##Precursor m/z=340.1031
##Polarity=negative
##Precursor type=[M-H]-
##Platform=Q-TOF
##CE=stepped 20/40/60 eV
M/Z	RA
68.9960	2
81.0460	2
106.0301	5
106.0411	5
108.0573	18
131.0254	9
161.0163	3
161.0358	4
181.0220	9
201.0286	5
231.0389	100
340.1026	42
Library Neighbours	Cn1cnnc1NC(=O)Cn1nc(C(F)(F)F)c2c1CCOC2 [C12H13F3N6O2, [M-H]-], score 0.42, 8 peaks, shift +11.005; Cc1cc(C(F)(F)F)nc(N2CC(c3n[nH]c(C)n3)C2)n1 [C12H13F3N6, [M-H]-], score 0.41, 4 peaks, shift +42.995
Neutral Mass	341.1100
Formula	C14H14F3N5O2
Fragments	231.0389 C9H6F3N2O2-; 201.0286 C8H4F3N2O-; 181.0220 C8H3F2N2O-; 161.0358 C8H5N2O2-; 131.0254 C7H3N2O-; 106.0411 C5H4N3-; 106.0301 C6H4NO-
Smiles	O=C(Cn1nc(C(F)(F)F)c2c1CCOC2)N1CCn2nccc21
